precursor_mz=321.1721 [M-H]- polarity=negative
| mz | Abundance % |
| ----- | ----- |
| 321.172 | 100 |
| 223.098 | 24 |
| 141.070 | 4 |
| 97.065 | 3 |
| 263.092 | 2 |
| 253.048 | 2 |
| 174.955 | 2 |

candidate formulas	C19H22N4O (0.0 ppm), C11H24ClFN8 (-0.8 ppm), C9H20F2N10O (+1.3 ppm), C19H30S2 (+1.5 ppm), C16H28F2O2S (+4.9 ppm); 13 CHNOPSFCl formulas within 5 ppm
formula	C19H22N4O
precursor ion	C19H21N4O-
fragments	223.098 C13H11N4-
smiles	Cc1c(-c2cccc(NC(=O)CC(C)(C)C)c2)nc2ncccn12
instrument	Orbitrap ID-X
collision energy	merged NCE 20/60
